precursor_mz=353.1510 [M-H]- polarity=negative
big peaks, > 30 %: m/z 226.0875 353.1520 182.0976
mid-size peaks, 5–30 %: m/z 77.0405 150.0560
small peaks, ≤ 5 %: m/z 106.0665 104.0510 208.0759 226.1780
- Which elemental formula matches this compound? C20H22N2O4
- In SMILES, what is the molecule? CN(c1ccccc1)c1ccccc1C(=O)N1CCOC(CC(=O)O)C1
- Instrument: Bruker timsTOF Pro 2
- Which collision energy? stepped 20/40/60 eV
- Collision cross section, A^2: 185.2
